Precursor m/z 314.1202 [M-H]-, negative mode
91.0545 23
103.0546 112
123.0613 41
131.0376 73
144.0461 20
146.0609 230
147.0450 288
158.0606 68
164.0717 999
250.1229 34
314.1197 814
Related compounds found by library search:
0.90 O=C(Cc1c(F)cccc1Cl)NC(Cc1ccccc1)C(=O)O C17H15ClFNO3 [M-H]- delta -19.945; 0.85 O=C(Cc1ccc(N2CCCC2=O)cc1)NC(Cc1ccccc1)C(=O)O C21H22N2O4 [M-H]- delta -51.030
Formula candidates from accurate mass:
C18H18FNO3 (+1.3 ppm), C15H23Cl2N3 (+1.8 ppm), C14H17N7S (+2.7 ppm), C13H21N3O4S (+7.0 ppm), C12H27Cl2N3S (-8.9 ppm); 43 CHNOPSFCl formulas within 10 ppm
Molecular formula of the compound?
C18H18FNO3
Write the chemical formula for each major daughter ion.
164.0717 C9H10NO2-, 147.0450 C9H7O2-, 146.0609 C9H8NO-
What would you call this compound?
(2S)-2-[2-(2-fluorophenyl)propanamido]-3-phenylpropanoic acid
Propose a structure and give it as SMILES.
CC(C(=O)NC(Cc1ccccc1)C(=O)O)c1ccccc1F
Instrument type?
Bruker timsTOF Pro 2
Which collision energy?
stepped 20/40/60 eV
Collision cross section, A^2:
243.4
